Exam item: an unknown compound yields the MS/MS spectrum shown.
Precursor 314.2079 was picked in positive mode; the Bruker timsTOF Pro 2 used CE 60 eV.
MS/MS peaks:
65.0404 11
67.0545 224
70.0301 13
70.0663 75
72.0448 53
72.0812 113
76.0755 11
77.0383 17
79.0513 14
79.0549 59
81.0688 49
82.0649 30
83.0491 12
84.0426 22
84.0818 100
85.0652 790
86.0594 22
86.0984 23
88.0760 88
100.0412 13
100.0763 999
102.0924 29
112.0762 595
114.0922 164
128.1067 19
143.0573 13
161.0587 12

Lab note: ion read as [M+H]+, so M = 314.2079 - 1.0073 = 313.2006 Da.
Taking C15H27N3O4 from the 14 candidates at 10 ppm (+1.5 ppm error, RDBE 4).
Subformula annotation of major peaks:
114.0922 C6H12NO+, loss of C9H16N2O3
112.0762 C6H10NO+, loss of C9H18N2O3
100.0763 C5H10NO+, loss of C10H18N2O3; methylene-morpholinium
88.0760 C4H10NO+, loss of C11H18N2O3
85.0652 C5H9O+, loss of C10H19N3O3
84.0818 C5H10N+, loss of C10H18N2O4
72.0812 C4H10N+, loss of C11H18N2O4
70.0663 C4H8N+, loss of C11H20N2O4
67.0545 C5H7+, loss of C10H21N3O4
On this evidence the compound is 2-{N-[(4-methylmorpholin-2-yl)methyl]-2-(oxan-2-yl)acetamido}acetamide (C15H27N3O4), SMILES CN1CCOC(CN(CC(N)=O)C(=O)CC2CCCCO2)C1.
